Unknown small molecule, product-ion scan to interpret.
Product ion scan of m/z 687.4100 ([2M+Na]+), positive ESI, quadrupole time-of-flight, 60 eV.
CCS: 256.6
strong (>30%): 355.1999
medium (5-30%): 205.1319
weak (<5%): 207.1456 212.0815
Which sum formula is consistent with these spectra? C19H28N2O3
Annotated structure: CCCC(=O)NCC1CCCN(C(=O)COc2cccc(C)c2)C1
